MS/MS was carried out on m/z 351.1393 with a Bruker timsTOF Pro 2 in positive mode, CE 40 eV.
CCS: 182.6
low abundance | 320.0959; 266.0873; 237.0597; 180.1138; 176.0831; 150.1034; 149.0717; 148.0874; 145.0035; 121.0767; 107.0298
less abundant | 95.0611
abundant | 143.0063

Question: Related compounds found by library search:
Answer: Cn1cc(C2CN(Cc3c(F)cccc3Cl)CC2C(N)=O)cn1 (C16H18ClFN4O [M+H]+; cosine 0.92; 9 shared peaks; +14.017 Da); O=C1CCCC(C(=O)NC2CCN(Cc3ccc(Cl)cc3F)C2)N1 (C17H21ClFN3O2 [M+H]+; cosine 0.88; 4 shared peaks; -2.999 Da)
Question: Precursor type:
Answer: [M+H]+
Question: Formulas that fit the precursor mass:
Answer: C16H27ClO4S (+0.5 ppm), C9H22Cl2F2N8 (+2.2 ppm), C17H20ClFN4O (+3.0 ppm), C15H14N10O (-9.1 ppm); 81 CHNOPSFCl formulas within 10 ppm
Question: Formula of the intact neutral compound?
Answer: C17H20ClFN4O
Question: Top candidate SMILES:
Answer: C(c1ccc(Cl)cc1F)N1CC(C(=O)NC)C(c2cnn(C)c2)C1
